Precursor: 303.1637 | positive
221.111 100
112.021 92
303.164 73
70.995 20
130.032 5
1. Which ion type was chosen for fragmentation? [M+H]+
2. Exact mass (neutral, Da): 302.1565
3. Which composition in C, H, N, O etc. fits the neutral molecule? C16H22N4S
4. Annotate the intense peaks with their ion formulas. 221.111 C12H17N2S+, 112.021 C5H6NS+
5. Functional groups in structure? tertiary amine; piperidine; pyrrolidine; pyrazole; thiazole
6. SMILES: Cc1cnn(C2CC3CCC(C2)N3Cc2csc(C)n2)c1
7. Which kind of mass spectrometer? Orbitrap ID-X
8. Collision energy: stepped or merged NCE 20/30/60
